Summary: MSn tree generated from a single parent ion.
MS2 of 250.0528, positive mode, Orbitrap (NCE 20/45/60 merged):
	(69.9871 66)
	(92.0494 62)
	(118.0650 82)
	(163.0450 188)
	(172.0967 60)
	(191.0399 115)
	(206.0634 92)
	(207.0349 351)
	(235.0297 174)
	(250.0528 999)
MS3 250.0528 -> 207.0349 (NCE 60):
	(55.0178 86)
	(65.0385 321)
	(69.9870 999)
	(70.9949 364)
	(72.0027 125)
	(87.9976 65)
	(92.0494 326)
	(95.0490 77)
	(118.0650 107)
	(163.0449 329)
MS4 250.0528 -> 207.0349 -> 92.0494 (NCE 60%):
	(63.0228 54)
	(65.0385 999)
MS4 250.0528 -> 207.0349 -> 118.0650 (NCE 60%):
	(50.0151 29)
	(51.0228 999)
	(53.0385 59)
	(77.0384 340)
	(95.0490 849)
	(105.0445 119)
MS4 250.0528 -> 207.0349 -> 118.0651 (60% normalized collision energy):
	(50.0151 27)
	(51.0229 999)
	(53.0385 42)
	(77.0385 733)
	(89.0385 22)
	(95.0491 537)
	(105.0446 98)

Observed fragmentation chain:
C12H12NO3S+ -(C2H3O)-> C10H9NO2S+
Adduct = [M+H]+
Formula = C12H11NO3S
Smiles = s1c(-c2ccc(OC)cc2)nc(C)c1C(=O)O
